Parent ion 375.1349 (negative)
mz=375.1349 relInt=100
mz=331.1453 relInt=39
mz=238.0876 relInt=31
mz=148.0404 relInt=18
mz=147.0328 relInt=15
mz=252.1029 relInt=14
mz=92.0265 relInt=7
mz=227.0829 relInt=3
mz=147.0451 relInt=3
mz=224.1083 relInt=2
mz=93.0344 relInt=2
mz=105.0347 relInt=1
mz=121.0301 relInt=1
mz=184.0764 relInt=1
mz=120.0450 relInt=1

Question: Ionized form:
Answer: [M-H]-
Question: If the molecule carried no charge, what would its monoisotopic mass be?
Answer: 376.1423
Question: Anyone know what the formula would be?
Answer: C22H20N2O4
Question: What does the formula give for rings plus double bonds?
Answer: 14
Question: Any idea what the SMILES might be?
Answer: O=C(NC(Cc1ccccc1)C(=O)O)c1cccc(OCc2cccnc2)c1
Question: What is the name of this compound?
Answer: (2R)-3-phenyl-2-({3-[(pyridin-3-yl)methoxy]phenyl}formamido)propanoic acid
Question: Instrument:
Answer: Bruker timsTOF Pro 2
Question: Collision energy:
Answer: 20/40/60 eV combined
Question: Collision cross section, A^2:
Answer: 186.2
